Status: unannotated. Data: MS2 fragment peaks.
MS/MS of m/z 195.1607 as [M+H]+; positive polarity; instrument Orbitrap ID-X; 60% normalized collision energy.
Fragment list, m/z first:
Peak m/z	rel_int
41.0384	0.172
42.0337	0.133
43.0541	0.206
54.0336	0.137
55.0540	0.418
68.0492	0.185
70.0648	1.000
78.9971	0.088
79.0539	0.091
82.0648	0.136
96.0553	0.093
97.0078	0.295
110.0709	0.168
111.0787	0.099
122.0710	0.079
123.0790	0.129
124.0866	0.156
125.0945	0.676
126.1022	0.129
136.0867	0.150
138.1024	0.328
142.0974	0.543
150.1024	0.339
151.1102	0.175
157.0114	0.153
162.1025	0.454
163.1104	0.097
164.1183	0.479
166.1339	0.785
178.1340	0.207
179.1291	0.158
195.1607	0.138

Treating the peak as [M+H]+ leaves a neutral of 195.1607 - 1.0073 = 194.1534 Da.
Accurate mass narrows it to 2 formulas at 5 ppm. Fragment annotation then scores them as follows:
C10H18N4 +1.4 ppm, 81%
C7H19FN4O -4.5 ppm, 5%
Flag: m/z 166.1339 has no C7H19FN4O-derived formula; C10H18N4 gives C9H16N3+.
Highest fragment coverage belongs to C10H18N4, which deviates by +1.4 ppm and has RDBE 4.
Annotated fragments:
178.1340 C10H16N3+, loss of ammonia (H3N)
166.1339 C9H16N3+, loss of CH3N
164.1183 C9H14N3+, loss of CH5N
162.1025 C9H12N3+, loss of CH7N
150.1024 C8H12N3+, loss of C2H7N
138.1024 C7H12N3+, loss of C3H7N
125.0945 C6H11N3+, loss of C4H8N
70.0648 C4H8N+, loss of C6H11N3
55.0540 C4H7+, loss of C6H12N4
Candidate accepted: CC(C)c1nnc2n1CC(CN)CC2, C10H18N4.
